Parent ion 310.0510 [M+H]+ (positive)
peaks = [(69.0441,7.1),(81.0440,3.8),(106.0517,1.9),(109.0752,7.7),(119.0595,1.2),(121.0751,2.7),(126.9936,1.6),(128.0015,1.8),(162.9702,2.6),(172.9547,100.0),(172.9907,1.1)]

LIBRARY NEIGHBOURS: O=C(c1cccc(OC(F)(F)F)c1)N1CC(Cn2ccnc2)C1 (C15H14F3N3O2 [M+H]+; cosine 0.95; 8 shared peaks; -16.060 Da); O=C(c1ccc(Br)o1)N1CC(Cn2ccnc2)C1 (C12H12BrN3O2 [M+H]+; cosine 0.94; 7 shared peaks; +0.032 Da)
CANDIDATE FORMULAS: C14H13Cl2N3O (+0.5 ppm), C13H13ClN3O2P (+1.1 ppm), C8H18F2NO3PS2 (+1.1 ppm), C11H14Cl2FN3O2 (-3.2 ppm), C12H12ClN5OS (-4.5 ppm); 39 CHNOPSFCl formulas within 5 ppm
FORMULA: C14H13Cl2N3O
GROUPS: amide, benzene ring, imidazole, aryl chloride
SMILES: O=C(c1ccc(Cl)cc1Cl)N1CC(Cn2ccnc2)C1
INSTRUMENT: Orbitrap ID-X
COLLISION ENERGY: NCE 60%
